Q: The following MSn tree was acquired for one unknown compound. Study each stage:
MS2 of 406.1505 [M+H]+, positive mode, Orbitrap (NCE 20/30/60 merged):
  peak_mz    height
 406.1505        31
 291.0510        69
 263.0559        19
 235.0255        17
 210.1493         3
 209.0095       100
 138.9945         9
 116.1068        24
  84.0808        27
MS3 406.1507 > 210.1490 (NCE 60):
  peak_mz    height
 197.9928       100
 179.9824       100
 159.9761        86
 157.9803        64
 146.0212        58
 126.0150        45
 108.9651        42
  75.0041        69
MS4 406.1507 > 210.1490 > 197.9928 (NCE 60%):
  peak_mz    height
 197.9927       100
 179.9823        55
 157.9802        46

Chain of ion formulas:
C18H24ClF3N3O2+ -(C6H4ClF3N2)-> C12H20NO2+
Best-fit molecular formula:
C18H23ClF3N3O2
Connectivity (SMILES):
COC1CCCN(C(=O)C2CCN(c3ncc(C(F)(F)F)cc3Cl)CC2)C1
